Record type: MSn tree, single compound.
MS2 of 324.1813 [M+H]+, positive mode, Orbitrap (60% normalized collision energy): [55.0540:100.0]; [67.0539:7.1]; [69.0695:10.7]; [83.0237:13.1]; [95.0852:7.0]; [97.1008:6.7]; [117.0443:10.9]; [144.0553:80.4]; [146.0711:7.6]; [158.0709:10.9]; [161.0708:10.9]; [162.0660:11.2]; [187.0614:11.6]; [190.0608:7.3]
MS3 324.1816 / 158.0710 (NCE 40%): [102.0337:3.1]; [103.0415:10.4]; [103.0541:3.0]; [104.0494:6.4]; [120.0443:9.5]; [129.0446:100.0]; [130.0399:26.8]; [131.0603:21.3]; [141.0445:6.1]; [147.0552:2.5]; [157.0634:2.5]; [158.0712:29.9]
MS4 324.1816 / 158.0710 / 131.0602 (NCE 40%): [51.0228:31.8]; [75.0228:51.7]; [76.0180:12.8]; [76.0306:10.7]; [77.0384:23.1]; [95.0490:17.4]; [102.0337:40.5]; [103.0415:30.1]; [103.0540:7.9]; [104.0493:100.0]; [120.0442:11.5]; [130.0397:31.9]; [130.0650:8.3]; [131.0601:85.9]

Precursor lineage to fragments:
C18H22N5O+, minus C9H14N2O gives C9H8N3+, minus CHN gives C8H7N2+
Determine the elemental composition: C18H21N5O. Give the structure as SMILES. c1(NCC2CCCCC2)nnc(-c2nnc(C)o2)c2ccccc12. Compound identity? N-(CYCLOHEXYLMETHYL)-4-(5-METHYL-1,3,4-OXADIAZOL-2-YL)PHTHALAZIN-1-AMINE.
